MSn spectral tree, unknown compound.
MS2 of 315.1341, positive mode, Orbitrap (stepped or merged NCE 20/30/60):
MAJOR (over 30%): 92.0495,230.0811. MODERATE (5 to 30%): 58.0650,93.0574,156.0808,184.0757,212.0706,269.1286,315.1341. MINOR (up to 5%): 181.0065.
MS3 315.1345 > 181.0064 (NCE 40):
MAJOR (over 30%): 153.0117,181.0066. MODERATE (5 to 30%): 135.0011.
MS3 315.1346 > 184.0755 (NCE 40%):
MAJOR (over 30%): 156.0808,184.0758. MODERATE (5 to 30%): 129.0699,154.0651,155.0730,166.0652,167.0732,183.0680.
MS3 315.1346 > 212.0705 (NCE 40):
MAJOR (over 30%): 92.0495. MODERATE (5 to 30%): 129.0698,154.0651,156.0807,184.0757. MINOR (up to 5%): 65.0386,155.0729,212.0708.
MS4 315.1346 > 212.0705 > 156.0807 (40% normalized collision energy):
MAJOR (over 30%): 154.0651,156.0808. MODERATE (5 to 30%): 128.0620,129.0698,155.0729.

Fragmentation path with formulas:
C17H19N2O4+ -(C5H9NO3)-> C12H10NO+
C17H19N2O4+ -(C4H9NO2)-> C13H10NO2+ -(C2O2)-> C11H10N+
Question: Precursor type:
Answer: [M+H]+
Question: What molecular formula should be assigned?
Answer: C17H18N2O4
Question: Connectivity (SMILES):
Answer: CC(C)(NC(=O)c1cccc(OCc2cccnc2)c1)C(=O)O
